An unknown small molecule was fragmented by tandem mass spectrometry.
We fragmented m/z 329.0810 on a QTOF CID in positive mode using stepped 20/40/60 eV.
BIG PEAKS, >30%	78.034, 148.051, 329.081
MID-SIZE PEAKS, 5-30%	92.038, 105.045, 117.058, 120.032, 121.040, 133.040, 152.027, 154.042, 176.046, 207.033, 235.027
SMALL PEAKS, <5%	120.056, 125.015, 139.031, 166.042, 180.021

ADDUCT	[M+H]+
NEUTRAL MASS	328.0727
PRECURSOR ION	C16H14ClN4O2+
DIAGNOSTIC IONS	125.015 = chlorobenzyl
FORMULA	C16H13ClN4O2
RDBE	12
SMILES	O=C(Cn1nc2ccccn2c1=O)N1Cc2cccc(Cl)c2C1
NAME	2-[2-(4-chloro-2,3-dihydro-1H-isoindol-2-yl)-2-oxoethyl]-2H,3H-[1,2,4]triazolo[4,3-a]pyridin-3-one
